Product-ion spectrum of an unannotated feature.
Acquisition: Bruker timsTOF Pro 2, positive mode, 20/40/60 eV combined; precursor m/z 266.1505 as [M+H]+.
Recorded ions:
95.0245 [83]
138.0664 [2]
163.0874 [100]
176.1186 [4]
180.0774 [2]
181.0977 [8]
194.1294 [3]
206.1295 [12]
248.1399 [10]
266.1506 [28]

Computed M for [M+H]+: 266.1505 - 1.0073 = 265.1432
Even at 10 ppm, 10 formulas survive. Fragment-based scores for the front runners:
C13H19N3O3 +2.2 ppm, 100%
C8H20ClN7O +5.4 ppm, 60%
C7H20N7O2P +6.1 ppm, 62%
C11H16FN7 -7.2 ppm, 2%
With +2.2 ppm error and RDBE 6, C13H19N3O3 fits the fragments better than the alternatives.
Top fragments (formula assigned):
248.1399 C13H18N3O2+, loss of water (H2O)
206.1295 C11H16N3O+, loss of acetic acid (C2H4O2)
176.1186 C10H14N3+, loss of C3H6O3
163.0874 C9H11N2O+, loss of C4H9NO2
95.0245 C4H3N2O+, loss of C9H17NO2
Cleaved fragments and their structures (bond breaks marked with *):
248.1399 *C(=O)CCN(C)C(=O)c1ccn(C2CCCC2)n1
206.1295 *CN(C)C(=O)c1ccn(C2CCCC2)n1
163.0874 *C(=O)c1ccn(C2CCCC2)n1
95.0245 *C(=O)c1ccn(*)n1
Candidate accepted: CN(CCC(=O)O)C(=O)c1ccn(C2CCCC2)n1, C13H19N3O3.
